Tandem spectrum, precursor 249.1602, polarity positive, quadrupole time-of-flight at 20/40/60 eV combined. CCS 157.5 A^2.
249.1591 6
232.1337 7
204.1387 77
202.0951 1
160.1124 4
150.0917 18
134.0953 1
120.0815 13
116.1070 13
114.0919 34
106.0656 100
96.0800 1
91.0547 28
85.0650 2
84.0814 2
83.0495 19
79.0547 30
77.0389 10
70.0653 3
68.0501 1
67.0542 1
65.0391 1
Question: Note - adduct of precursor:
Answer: [M+H]+
Question: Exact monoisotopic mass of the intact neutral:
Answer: 248.1525
Question: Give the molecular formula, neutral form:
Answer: C14H20N2O2
Question: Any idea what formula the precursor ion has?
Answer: C14H21N2O2+
Question: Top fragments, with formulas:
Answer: 204.1387 C13H18NO+, 150.0917 C9H12NO+, 116.1070 C6H14NO+, 114.0919 C6H12NO+, 106.0656 C7H8N+, 91.0547 C7H7+, 83.0495 C5H7O+, 79.0547 C6H7+
Question: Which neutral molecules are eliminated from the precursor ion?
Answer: CH3NO (formamide (or NH3 + CO)) to 204.1387
Question: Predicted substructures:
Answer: amide, primary amine, benzene ring
Question: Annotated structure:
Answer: CN(C(=O)C(N)c1ccccc1)C1CCOCC1
